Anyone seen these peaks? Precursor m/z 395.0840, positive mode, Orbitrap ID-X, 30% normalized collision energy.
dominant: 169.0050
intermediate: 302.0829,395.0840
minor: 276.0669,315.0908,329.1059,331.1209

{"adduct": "[M+H]+", "neutral_mass": "394.0754", "formula": "C18H19ClN2O4S", "fragments": "169.0050 C8H6ClO2+", "groups": "amide; methoxy; aniline nitrogen; sulfonamide; benzene ring; aryl chloride", "smiles": "COc1ccc(Cl)cc1C(=O)Nc1ccc(N2CCCCS2(=O)=O)cc1"}
